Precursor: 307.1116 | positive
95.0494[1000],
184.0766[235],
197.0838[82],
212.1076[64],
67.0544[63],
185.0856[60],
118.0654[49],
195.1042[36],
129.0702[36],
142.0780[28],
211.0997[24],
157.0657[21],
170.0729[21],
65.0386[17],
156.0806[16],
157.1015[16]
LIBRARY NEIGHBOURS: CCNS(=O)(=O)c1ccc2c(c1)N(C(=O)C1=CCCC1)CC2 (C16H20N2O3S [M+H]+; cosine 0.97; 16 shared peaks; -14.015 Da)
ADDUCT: [M+H]+
FORMULA: C15H18N2O3S
FRAGMENTS: 197.0838 C13H11NO+; 184.0766 C12H10NO+; 95.0494 C6H7O+
SMILES: CNS(=O)(=O)c1ccc2c(c1)N(C(=O)C1=CCCC1)CC2
INSTRUMENT: Bruker timsTOF Pro 2
COLLISION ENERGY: 40 eV
CCS: 169.7
